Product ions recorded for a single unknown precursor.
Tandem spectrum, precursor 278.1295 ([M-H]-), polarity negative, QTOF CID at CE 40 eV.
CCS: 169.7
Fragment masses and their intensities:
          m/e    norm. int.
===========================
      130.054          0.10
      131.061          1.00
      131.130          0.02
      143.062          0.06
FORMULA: C17H17N3O
SMILES: Cc1cccc(C(=O)NCCc2nc3ccccc3[nH]2)c1
NAME: N-[2-(1H-1,3-benzodiazol-2-yl)ethyl]-3-methylbenzamide
